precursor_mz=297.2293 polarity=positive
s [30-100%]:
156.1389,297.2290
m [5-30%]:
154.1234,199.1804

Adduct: [M+H]+
Neutral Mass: 296.2212
Candidate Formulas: C8H28N10S (+0.4 ppm), C15H28N4O2 (+2.7 ppm), C8H25FN10O (+7.9 ppm), C10H26F2N8 (-9.5 ppm); 6 CHNOPSFCl formulas within 10 ppm
Formula: C15H28N4O2
Fragments: 199.1804 C11H23N2O+; 156.1389 C9H18NO+; 154.1234 C9H16NO+
Smiles: CCc1nnc(CN(C)CC2CCN(CC(C)O)CC2)o1
Instrument: Bruker timsTOF Pro 2
Collision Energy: 20 eV
Ccs: 167.0
